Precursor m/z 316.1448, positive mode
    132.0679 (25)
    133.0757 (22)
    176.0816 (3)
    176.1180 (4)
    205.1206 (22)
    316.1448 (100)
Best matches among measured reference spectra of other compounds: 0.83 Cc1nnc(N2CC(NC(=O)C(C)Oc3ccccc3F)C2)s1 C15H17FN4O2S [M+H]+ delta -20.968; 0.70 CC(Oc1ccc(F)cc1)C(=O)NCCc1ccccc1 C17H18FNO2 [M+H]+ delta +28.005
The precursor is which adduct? [M+H]+
Which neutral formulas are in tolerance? C9H22FN5O4S (-0.4 ppm), C20H17N3O (+1.1 ppm), C12H18F5N3O (+1.7 ppm), C17H18FN3O2 (-2.5 ppm), C10H23F2N5S2 (+3.9 ppm); 19 CHNOPSFCl formulas within 5 ppm
Formula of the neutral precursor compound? C17H18FN3O2
Q: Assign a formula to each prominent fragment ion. 205.1206 C11H15N3O+; 176.1180 C10H14N3+; 133.0757 C8H9N2+; 132.0679 C8H8N2+
Report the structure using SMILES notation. CC(Oc1ccccc1F)C(=O)NC1CN(c2ccccn2)C1
Instrument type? Orbitrap ID-X
Which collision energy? NCE 20%
